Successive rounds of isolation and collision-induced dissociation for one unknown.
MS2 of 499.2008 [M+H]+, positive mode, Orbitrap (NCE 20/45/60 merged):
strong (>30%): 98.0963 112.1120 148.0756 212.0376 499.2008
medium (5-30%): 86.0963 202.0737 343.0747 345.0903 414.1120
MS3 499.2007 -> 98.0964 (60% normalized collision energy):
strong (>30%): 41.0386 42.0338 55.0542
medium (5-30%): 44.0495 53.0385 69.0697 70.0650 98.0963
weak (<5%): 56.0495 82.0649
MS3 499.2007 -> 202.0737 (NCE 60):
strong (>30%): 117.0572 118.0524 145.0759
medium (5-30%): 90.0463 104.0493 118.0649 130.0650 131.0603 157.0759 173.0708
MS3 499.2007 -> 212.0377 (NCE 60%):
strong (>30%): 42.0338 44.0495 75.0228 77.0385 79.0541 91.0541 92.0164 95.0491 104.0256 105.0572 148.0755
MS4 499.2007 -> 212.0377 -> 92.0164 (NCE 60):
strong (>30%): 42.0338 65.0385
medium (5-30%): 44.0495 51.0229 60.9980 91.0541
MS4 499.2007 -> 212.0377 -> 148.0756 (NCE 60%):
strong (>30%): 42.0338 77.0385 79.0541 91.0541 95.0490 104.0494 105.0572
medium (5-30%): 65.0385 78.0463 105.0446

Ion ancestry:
C25H31N4O5S+ -(C19H19N3O5S)-> C6H12N+
C25H31N4O5S+ -(C16H21N3O2)-> C9H10NO3S+ -(C7H4O2)-> C2H6NOS+
C25H31N4O5S+ -(C16H21N3O2)-> C9H10NO3S+ -(O2S)-> C9H10NO+
Formula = C25H30N4O5S
Smiles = CN(C)S(=O)(=O)c1ccc(C(O)=C2C(=O)C(=O)N(CCN3CCCCC3)C2c2cccnc2)cc1
